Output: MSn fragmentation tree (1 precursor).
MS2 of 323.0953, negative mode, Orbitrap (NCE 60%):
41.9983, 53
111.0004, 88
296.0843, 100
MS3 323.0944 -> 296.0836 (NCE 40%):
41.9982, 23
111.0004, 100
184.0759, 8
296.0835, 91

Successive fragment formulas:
C19H16ClN2O- -(CHN)-> C18H15ClNO-
adduct: [M-H]-
formula: C19H17ClN2O
smiles: N#CC1(c2ccc(NC(=O)c3ccc(Cl)cc3)cc2)CCCC1
